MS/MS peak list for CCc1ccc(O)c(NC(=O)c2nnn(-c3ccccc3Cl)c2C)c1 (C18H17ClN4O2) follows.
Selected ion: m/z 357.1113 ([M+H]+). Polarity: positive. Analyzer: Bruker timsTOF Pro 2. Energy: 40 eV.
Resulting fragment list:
91.0547 81 C7H7+
93.0577 105 C6H7N+
108.0812 191 C7H10N+
110.9999 80 C6H4Cl+
118.0655 103 C8H8N+
128.0499 79 C9H6N+
130.0657 85 C9H8N+
131.0732 224 C9H9N+
136.0758 237 C8H10NO+
148.0760 85 C9H10NO+
152.0264 999
164.0264 245
174.0917 196
192.0214 416
194.0364 171
202.0864 81
CCS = 187.5
